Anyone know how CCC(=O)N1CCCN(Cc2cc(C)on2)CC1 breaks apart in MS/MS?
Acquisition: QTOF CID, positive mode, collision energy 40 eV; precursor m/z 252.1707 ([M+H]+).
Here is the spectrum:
Strong: m/z 126.092 [C7H12NO+]
Medium: m/z 113.108 [C6H13N2+] / 125.071 [C6H9N2O+] / 114.092 [C6H12NO+]
Weak: m/z 84.081 [C5H10N+] / 140.107 [C8H14NO+] / 70.066 [C4H8N+] / 139.088 [C7H11N2O+] / 82.066 [C5H8N+] / 96.044 [C5H6NO+] / 169.135 [C9H17N2O+] / 96.081 [C6H10N+]
